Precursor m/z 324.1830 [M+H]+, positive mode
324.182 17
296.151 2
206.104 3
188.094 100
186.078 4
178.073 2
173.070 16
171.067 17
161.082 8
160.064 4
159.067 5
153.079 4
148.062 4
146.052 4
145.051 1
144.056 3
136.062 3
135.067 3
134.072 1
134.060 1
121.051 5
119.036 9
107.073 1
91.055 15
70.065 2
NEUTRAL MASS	323.1746
FORMULA	C18H21N5O
PRECURSOR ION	C18H22N5O+
FRAGMENTS	188.094 C9H10N5+, 171.067 C9H7N4+, 161.082 C8H9N4+, 119.036 C5H3N4+, 91.055 C7H7+
RDBE	11
SMILES	c1ccc(CCCOC2CCN(c3ncnc4nc[nH]c34)C2)cc1
INSTRUMENT	Bruker timsTOF Pro 2
COLLISION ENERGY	40 eV
CCS	171.8
